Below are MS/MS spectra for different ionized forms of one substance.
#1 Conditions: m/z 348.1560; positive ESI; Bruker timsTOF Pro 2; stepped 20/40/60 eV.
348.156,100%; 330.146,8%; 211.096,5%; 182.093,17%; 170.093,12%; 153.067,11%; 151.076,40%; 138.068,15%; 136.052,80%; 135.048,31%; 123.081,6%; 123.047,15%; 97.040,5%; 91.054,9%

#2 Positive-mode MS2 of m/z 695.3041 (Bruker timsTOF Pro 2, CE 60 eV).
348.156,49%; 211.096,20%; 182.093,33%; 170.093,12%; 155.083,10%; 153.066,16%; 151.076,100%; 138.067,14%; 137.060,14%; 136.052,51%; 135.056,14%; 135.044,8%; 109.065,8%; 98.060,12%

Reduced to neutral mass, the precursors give 347.1487 from 348.1560 as [M+H]+, 347.1484 from 695.3041 as [2M+H]+.
{"formula": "C17H21N3O5", "fragments": "from the [M+H]+ precursor, 182.093 C8H12N3O2+; 170.093 C7H12N3O2+; 151.076 C9H11O2+; 138.068 C6H8N3O+; 136.052 C6H6N3O+", "smiles": "COc1cc(C)ccc1OCC(=O)NC1COCC1Oc1cn[nH]c1"}
